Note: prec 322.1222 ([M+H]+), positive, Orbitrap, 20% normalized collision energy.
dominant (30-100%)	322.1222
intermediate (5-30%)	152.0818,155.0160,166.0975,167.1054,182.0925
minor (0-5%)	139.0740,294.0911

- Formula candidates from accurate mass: C9H18F3N3O6 (+0.5 ppm), C15H19N3O3S (+0.7 ppm), C13H21FNO5P (+2.4 ppm), C9H22Cl2FN5O2 (+4.6 ppm), C10H19F4N3O2S (+4.7 ppm); 27 CHNOPSFCl formulas within 5 ppm
- Which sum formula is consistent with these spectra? C15H19N3O3S
- In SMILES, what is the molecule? c1cc(S(=O)(=O)N(CC)c2nc(C)cc(OC)n2)ccc1C
